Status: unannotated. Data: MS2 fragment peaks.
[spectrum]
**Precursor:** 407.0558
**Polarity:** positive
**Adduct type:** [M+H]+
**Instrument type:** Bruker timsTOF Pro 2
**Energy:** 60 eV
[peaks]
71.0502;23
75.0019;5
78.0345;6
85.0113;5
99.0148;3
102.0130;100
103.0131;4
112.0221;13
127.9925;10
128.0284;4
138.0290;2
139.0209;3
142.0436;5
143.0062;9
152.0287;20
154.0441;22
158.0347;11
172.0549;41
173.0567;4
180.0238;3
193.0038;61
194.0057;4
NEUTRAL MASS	406.0478
PRECURSOR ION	C15H15ClF3N4O2S+
FRAGMENTS	142.0436 C5H8N3S+, 102.0130 C2H4N3S+, 71.0502 C4H7O+
FORMULA	C15H14ClF3N4O2S
RDBE	9
GROUPS	urea, benzene ring, trifluoromethyl, aryl chloride
SMILES	O=C(NCc1ccc(Cl)c(C(F)(F)F)c1)Nc1nnc(C2CCCO2)s1
